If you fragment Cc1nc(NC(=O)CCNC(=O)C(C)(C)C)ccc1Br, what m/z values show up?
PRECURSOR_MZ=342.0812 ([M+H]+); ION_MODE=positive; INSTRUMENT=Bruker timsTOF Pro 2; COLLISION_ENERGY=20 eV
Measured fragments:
       m/z norm. int.      label
  342.0811        970 C14H21BrN3O2+
  240.9973        803 C9H10BrN2O+
  222.9867         41  C9H8BrN2+
  186.9867        345  C6H8BrN2+
  156.1022       1000  C8H14NO2+
  114.0914         91   C6H12NO+
Ion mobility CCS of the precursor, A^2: 172.6
